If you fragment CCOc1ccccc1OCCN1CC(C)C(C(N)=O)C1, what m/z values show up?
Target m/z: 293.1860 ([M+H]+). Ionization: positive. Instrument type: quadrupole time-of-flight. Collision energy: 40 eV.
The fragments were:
83.050[31] C5H7O+
84.081[10] C5H10N+
96.081[30] C6H10N+
110.097[100] C7H12N+
137.060[13] C8H9O2+
138.092[19] C8H12NO+
141.102[10] C7H13N2O+
155.119[33] C8H15N2O+
Ion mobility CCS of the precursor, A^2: 166.5
